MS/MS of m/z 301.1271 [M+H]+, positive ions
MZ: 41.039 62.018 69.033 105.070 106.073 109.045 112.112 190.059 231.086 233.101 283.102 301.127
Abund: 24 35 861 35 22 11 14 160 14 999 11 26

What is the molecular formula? C13H15F3N4O
Loss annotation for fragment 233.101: C4H4O
Compound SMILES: c1(N2CCN(C(=O)C3CC3)CC2)nccc(C(F)(F)F)n1
Instrument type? Orbitrap ID-X
Energy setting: 30% (normalized)
